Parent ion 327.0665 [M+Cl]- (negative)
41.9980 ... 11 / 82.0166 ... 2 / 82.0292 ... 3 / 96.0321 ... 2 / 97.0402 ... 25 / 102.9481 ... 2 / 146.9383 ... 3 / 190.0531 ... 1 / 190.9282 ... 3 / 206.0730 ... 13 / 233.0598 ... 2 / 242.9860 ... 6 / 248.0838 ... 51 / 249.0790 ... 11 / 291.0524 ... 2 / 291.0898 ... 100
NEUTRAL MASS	292.0972
CANDIDATE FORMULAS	C13H13FN4O3 (-0.2 ppm), C9H17F4N2O2P (+2.5 ppm), C8H17ClN8S (-4.9 ppm); 21 CHNOPSFCl formulas within 5 ppm
FORMULA	C13H13FN4O3
GROUPS	amide, aniline nitrogen, benzene ring, aryl fluoride
SMILES	Cc1cc(NC(=O)CNc2ccc(F)c(C(N)=O)c2)no1
NAME	2-fluoro-5-({[(5-methyl-1,2-oxazol-3-yl)carbamoyl]methyl}amino)benzamide
INSTRUMENT	Orbitrap ID-X
COLLISION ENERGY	stepped or merged NCE 15/20/60
